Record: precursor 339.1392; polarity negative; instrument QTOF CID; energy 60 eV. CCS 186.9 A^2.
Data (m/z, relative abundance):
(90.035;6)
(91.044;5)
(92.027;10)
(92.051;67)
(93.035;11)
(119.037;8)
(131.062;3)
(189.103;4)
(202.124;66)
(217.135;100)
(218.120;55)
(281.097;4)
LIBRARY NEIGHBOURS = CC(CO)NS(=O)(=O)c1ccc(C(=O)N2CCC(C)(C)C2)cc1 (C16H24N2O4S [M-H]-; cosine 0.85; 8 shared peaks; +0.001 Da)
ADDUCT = [M-H]-
CANDIDATE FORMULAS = C14H18F2N6O2 (+1.6 ppm), C16H24N2O4S (+2.3 ppm), C13H22F6O3 (-2.5 ppm), C11H22ClF5N4 (+3.4 ppm), C12H17F5N6 (+8.8 ppm); 60 CHNOPSFCl formulas within 10 ppm
FORMULA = C16H24N2O4S
SMILES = CC(O)CNS(=O)(=O)c1ccc(C(=O)N2CCCCCC2)cc1
